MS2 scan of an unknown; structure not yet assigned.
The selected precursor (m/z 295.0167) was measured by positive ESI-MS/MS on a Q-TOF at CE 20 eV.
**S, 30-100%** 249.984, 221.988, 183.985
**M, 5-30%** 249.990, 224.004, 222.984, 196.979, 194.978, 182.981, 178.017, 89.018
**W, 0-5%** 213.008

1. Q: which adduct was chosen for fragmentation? [M+H]+
2. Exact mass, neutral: 294.0091
3. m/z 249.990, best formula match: C9H5ClN5S+
4. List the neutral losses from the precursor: CH3NO (formamide (or NH3 + CO)) to 249.990
5. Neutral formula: C10H7ClN6OS
6. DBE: 10
7. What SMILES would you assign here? NC(=O)CSc1nc2ccc(Cl)cc2c2nnnn12
